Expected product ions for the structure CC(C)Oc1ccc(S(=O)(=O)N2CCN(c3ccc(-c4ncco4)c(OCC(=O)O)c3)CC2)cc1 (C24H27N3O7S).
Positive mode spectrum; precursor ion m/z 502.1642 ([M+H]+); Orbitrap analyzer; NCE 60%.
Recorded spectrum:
261.087 ... 100 "C13H13N2O4+" | 217.098 ... 73 "C12H13N2O2+" | 203.082 ... 31 "C11H11N2O2+" | 215.082 ... 28 "C12H11N2O2+" | 244.109 ... 27 "C13H14N3O2+" | 202.074 ... 18 | 56.049 ... 15 "C3H6N+" | 201.066 ... 13 "C11H9N2O2+"
